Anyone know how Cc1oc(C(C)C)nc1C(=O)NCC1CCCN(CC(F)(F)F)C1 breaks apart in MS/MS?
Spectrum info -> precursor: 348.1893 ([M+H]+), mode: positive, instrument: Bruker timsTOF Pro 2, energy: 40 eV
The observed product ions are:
(348.190 4)[C16H25F3N3O2+] (180.100 23)[C8H13F3N+] (178.084 6)[C8H11F3N+] (165.103 3) (154.087 10)[C8H12NO2+] (152.071 100)[C8H10NO2+] (138.053 2)[C5H7F3N+] (126.053 16)[C4H7F3N+] (124.076 6)[C7H10NO+] (112.037 9)[C3H5F3N+] (110.024 3)[C5H4NO2+] (82.065 12)[C5H8N+] (81.070 2)[C6H9+]
